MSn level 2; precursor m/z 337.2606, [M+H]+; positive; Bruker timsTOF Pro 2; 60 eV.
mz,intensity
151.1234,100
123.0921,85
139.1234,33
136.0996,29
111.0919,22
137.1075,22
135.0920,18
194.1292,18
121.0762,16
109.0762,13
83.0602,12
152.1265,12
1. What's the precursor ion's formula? C18H33N4O2+
2. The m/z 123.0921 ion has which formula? C7H11N2+
3. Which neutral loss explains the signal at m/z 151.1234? C9H18N2O2
4. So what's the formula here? C18H32N4O2
5. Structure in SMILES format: CCc1nn(C)c(CC)c1CNC(=O)NC1C(C)C(OC)C1(C)C
